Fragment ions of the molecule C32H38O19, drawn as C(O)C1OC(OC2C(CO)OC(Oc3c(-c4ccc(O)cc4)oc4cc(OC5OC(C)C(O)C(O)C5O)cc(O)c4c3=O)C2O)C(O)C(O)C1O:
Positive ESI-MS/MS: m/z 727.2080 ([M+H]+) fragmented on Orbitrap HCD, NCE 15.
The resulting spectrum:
85.028 → 5 C4H5O2+
97.028 → 2 C5H5O2+
115.039 → 3 C5H7O3+
127.039 → 3 C6H7O3+
133.049 → 6 C5H9O4+
145.049 → 7 C6H9O4+
163.060 → 2 C6H11O5+
287.055 → 68 C15H11O6+
433.113 → 100 C21H21O10+
